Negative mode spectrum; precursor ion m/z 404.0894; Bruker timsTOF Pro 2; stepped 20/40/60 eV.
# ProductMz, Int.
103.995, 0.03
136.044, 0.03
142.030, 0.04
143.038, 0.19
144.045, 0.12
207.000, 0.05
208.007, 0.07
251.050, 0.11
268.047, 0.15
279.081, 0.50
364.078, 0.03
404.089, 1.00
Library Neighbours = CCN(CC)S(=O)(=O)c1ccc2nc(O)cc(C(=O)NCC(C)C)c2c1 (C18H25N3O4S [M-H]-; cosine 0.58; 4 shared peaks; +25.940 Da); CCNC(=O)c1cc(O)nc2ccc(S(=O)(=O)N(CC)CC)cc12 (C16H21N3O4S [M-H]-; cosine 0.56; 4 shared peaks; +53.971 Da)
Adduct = [M-H]-
Formula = C16H18F3N3O4S
Smiles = CCN(CC)S(=O)(=O)c1ccc2nc(O)cc(C(=O)NCC(F)(F)F)c2c1
